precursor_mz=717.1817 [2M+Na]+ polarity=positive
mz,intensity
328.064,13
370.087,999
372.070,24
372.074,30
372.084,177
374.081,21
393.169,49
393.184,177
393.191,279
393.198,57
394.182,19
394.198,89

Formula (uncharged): C13H21N3O4S2. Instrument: Bruker timsTOF Pro 2. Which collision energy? 20 eV.
